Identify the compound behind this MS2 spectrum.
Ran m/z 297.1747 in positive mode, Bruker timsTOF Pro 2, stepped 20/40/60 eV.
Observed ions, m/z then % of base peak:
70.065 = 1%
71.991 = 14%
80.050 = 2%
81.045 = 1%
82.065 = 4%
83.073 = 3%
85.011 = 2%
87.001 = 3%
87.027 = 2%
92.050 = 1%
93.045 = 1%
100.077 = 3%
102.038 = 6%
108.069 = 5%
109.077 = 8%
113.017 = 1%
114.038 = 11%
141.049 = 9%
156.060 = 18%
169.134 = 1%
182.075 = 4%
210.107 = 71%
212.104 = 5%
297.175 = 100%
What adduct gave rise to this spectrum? [M+H]+
Molecule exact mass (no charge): 296.1671
Ion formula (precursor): C14H25N4OS+
Fragment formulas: 210.107 C10H16N3S+, 156.060 C6H10N3S+, 141.049 C6H9N2S+
Formula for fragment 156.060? C6H10N3S+
Neutral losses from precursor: C4H9NO (morpholine) to 210.107
Any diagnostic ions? 100.077 = methylene-morpholinium
Give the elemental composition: C14H24N4OS
Total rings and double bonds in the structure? 5
Does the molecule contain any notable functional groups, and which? tertiary amine; aniline nitrogen; morpholine; pyrrolidine
Connectivity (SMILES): CC(C)c1nsc(N2CCCC2CN2CCOCC2)n1
